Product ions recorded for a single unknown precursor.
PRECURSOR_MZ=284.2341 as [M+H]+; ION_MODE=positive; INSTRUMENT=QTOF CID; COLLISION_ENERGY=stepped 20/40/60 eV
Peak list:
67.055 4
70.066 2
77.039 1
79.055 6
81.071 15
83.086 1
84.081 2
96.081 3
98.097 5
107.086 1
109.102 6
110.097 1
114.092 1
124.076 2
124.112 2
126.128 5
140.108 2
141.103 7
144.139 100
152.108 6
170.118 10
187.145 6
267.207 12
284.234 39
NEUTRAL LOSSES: H3N (ammonia) to 267.207
FORMULA: C15H29N3O2
SMILES: C1CCN(C(=O)NC2CCC(CN)C2)CCC1CCO
